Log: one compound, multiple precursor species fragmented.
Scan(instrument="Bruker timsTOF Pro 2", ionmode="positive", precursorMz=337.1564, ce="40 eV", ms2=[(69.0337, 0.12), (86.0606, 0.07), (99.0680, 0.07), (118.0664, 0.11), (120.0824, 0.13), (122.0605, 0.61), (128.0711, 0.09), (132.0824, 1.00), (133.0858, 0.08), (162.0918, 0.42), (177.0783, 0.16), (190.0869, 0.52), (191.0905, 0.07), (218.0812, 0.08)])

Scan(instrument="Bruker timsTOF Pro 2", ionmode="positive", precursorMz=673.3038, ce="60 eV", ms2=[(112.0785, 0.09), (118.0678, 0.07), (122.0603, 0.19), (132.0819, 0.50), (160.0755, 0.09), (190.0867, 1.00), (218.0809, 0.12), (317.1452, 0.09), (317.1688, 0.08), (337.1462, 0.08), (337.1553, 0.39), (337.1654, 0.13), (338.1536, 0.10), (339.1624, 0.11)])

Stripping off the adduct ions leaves 336.1491 from 337.1564 as [M+H]+, 336.1483 from 673.3038 as [2M+H]+.
{"formula": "C17H21FN2O4", "fragments": "from the [2M+H]+ precursor, 337.1553 C17H22FN2O4+; 218.0809 C12H12NO3+; 190.0867 C11H12NO2+; 132.0819 C6H11FNO+; 122.0603 C7H8NO+", "smiles": "O=C(COc1cccc(N2CCCC2=O)c1)N1CCOC(CF)C1"}
